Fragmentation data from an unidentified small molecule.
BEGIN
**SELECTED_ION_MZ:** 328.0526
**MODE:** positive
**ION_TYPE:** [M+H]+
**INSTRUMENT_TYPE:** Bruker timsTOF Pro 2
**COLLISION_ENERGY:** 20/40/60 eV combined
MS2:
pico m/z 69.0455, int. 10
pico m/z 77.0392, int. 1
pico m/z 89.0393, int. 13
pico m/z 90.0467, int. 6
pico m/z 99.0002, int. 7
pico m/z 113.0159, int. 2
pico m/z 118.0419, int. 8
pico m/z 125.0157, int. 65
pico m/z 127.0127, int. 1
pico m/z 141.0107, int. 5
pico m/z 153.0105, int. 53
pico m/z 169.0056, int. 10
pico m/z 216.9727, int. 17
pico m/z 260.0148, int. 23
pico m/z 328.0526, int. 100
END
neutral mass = 327.0444
precursor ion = C13H15ClN3O3S+
fragments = 260.0148 C10H11ClNO3S+; 216.9727 C8H6ClO3S+; 153.0105 C8H6ClO+; 125.0157 C7H6Cl+; 89.0393 C7H5+
diagnostic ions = 125.0157 = chlorobenzyl
formula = C13H14ClN3O3S
rdbe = 8
groups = sulfonamide, benzene ring, imidazole, aryl chloride
smiles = n1ccn(CCNS(=O)(=O)c2cc(Cl)cc3c2OCC3)c1
